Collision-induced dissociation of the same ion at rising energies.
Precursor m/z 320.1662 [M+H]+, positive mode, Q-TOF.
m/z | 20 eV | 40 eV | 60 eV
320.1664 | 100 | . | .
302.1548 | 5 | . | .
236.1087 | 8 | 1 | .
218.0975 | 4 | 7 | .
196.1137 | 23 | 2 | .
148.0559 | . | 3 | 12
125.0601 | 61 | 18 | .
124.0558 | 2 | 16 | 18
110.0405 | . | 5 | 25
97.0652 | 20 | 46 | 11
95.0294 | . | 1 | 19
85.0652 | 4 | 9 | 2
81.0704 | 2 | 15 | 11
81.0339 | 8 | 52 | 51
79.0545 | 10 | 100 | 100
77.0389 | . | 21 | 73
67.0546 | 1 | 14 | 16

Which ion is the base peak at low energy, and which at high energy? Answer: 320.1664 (C18H23FNO3+) and 79.0545 (C6H7+), respectively.
FORMULA: C18H22FNO3
SMILES: O=C(C1CC2CCC1O2)N(c1cccc(F)c1)C1CCOCC1
NAME: (1S,2R,4R)-N-(3-fluorophenyl)-N-(oxan-4-yl)-7-oxabicyclo[2.2.1]heptane-2-carboxamide
